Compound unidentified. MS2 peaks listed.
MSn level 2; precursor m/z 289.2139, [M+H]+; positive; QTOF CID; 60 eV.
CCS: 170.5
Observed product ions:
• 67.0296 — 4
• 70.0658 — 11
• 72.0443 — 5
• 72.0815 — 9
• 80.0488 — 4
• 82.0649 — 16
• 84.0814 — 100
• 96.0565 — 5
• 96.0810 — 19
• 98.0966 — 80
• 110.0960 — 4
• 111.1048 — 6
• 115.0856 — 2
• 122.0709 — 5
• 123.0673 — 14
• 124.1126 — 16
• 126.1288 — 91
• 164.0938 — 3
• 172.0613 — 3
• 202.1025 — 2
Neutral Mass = 288.2062
Precursor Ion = C15H25N6+
Fragments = 126.1288 C8H16N+; 124.1126 C8H14N+; 98.0966 C6H12N+; 96.0810 C6H10N+; 84.0814 C5H10N+; 82.0649 C5H8N+; 72.0815 C4H10N+; 70.0658 C4H8N+
Diagnostic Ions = 84.0814 = tetrahydropyridinium (piperidine type)
Formula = C15H24N6
Rdbe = 7
Groups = tertiary amine, aniline nitrogen, piperidine, pyrimidine
Smiles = CCCN1CCC(Nc2cc(CC)nc3ncnn23)CC1
